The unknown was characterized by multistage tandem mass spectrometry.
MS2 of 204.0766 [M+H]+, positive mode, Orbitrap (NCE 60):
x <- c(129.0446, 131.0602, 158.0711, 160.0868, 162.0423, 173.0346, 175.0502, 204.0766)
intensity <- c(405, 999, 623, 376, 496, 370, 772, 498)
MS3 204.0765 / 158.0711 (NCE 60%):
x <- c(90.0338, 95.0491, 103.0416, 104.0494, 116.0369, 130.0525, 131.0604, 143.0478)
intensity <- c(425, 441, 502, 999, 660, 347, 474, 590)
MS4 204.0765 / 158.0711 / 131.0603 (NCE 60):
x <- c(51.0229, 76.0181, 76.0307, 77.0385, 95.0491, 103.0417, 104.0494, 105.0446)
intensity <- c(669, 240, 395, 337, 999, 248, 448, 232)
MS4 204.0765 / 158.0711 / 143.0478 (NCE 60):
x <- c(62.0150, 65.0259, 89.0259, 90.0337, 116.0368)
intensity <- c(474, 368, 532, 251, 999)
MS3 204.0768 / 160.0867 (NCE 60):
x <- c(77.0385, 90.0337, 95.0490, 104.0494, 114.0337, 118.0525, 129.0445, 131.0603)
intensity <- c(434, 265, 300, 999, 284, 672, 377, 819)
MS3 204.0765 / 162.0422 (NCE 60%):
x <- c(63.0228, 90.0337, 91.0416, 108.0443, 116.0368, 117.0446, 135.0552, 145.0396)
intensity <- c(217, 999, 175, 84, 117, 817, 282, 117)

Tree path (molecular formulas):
C10H10N3O2+, minus CH2O2 gives C9H8N3+, minus CHN gives C8H7N2+
C10H10N3O2+, minus CH2O2 gives C9H8N3+, minus CH3 gives C8H5N3+
C10H10N3O2+, minus CO2 gives C9H10N3+
C10H10N3O2+, minus C2H4N gives C8H6N2O2+
FORMULA	C10H9N3O2
SMILES	CNc1ncnc2cc(C(=O)O)ccc12
